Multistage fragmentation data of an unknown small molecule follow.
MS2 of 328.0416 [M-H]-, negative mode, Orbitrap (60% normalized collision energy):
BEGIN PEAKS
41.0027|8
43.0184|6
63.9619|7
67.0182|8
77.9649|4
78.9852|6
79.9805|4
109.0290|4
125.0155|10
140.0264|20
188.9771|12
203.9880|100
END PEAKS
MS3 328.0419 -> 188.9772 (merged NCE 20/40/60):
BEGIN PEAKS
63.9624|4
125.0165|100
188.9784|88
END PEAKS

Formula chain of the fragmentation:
C14H15ClNO4S- -(C7H9NO2)-> C7H6ClO2S-
{"formula": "C14H16ClNO4S", "smiles": "Cc1c(Cl)cccc1S(=O)(=O)NCCC(O)c1ccco1"}
